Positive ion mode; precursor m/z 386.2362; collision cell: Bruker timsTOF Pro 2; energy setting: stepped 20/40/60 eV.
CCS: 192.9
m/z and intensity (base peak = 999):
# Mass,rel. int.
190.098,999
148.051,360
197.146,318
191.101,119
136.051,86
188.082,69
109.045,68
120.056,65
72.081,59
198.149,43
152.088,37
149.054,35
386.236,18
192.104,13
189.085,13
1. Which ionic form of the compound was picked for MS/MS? [M+H]+
2. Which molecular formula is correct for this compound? C21H28FN5O
3. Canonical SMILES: CN(C)CCN(Cc1ccc(F)cc1)C(=O)Nc1cccnc1N1CCCC1
4. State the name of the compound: 3-[2-(dimethylamino)ethyl]-3-[(4-fluorophenyl)methyl]-1-[2-(pyrrolidin-1-yl)pyridin-3-yl]urea
